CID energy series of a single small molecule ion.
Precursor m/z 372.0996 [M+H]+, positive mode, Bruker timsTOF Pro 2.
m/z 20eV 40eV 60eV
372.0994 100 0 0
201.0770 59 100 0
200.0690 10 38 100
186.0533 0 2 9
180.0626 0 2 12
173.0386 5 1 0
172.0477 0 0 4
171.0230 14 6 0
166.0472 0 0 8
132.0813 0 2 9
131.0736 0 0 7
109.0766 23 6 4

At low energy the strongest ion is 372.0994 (C16H17F3N3O2S+), but at high energy 200.0690 (C10H9F3N+) outgrows it.
{"formula": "C16H16F3N3O2S", "smiles": "O=S(=O)(c1cnc2n1CCC2)N1CCCc2c1cccc2C(F)(F)F"}
